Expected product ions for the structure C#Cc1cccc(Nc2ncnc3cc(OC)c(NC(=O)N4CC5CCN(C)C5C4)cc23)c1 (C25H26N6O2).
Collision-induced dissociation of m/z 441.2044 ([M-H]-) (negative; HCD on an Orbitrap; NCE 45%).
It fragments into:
299.056:100 300.064:22 301.071:16 315.087:47 409.178:9
